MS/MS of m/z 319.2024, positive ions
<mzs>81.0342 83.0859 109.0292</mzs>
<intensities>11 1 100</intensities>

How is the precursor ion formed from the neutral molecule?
[M+H]+
Formula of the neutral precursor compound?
C18H26N2O3
For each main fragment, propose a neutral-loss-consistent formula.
109.0292 C6H5O2+, 81.0342 C5H5O+
Predicted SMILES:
Cc1cc(C(=O)N2CCC(NC(=O)CC3CCCC3)CC2)co1
Library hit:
2-cyclopentyl-N-[1-(5-methylfuran-3-carbonyl)piperidin-4-yl]acetamide
Instrument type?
Bruker timsTOF Pro 2
Collision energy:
60 eV
Collision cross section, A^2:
180.9
